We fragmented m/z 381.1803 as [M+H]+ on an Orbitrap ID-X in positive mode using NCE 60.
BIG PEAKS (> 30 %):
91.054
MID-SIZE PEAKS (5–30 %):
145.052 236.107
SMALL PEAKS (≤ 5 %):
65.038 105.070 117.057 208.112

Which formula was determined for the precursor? C22H25N2O4+. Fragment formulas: 236.107 C16H14NO+; 208.112 C15H14N+; 145.052 C9H7NO+; 117.057 C8H7N+; 91.054 C7H7+; 65.038 C5H5+. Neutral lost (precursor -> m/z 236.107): C6H11NO3. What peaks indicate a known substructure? 91.054 = benzyl/tropylium. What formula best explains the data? C22H24N2O4. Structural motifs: carboxylic acid; amide; benzene ring; indole. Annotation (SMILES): C(C(=O)NC(C(=O)O)C(C)C)n1ccc2cc(OCc3ccccc3)ccc21.
